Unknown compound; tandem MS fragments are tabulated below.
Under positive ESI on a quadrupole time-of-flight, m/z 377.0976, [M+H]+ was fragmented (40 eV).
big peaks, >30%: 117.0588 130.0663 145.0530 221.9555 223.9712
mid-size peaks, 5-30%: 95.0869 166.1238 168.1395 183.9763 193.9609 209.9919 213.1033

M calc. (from [M+H]+): 377.0976 - 1.0073 = 376.0903 Da
Elemental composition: C17H21BrN4O, +1.2 ppm, RDBE 9.
Assign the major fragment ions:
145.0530 C7H5N4+, loss of C10H17BrO
95.0869 C7H11+, loss of C10H11BrN4O
So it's CN(CC1CCCCC1)C(=O)c1cn(-c2ccccc2Br)nn1, which fits C17H21BrN4O.
